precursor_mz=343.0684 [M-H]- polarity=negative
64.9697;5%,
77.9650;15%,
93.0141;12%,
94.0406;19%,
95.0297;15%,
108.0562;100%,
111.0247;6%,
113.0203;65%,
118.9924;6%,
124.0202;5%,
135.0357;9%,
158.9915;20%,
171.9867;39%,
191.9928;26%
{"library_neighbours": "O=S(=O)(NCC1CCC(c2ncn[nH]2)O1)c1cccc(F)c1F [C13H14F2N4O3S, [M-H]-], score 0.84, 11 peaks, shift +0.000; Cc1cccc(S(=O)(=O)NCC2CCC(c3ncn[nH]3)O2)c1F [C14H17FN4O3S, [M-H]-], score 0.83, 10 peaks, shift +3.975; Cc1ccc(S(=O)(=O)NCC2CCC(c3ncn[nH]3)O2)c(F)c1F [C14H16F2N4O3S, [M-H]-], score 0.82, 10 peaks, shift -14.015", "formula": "C13H14F2N4O3S", "smiles": "O=S(=O)(NCC1CCC(c2ncn[nH]2)O1)c1ccc(F)cc1F", "instrument": "Orbitrap ID-X", "collision_energy": "NCE 60%"}
